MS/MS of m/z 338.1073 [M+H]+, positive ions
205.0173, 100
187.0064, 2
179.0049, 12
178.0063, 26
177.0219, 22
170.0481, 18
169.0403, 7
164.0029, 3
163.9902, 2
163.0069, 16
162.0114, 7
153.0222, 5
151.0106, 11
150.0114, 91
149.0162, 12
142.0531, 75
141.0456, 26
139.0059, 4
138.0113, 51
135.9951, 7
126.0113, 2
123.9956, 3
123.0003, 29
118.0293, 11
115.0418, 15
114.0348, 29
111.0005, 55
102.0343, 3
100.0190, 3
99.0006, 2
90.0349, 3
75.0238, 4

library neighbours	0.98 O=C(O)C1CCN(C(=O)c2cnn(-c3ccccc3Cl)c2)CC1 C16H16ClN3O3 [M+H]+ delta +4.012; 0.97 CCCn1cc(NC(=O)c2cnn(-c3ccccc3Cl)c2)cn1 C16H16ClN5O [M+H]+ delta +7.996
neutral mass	337.0993
formula	C16H17ClFN3O2
precursor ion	C16H18ClFN3O2+
fragments	177.0219 C9H6ClN2+; 169.0403 C7H6FN2O2+; 114.0348 C5H5FNO+; 100.0190 C4H3FNO+; 75.0238 C3H4FO+
groups	amide, benzene ring, pyrazole, aryl chloride
name	4-[1-(2-chlorophenyl)-1H-pyrazole-4-carbonyl]-2-(fluoromethyl)-1,4-oxazepane
smiles	O=C(c1cnn(-c2ccccc2Cl)c1)N1CCCOC(CF)C1
instrument	Bruker timsTOF Pro 2
collision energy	60 eV
ccs	175.8
